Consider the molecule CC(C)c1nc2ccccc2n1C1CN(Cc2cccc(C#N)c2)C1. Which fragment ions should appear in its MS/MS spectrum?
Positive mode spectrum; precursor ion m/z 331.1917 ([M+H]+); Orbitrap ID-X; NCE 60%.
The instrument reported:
+ (0-5%):
89.0382, 57.0695
++ (5-30%):
42.0337, 172.1119
+++ (30-100%):
116.0491
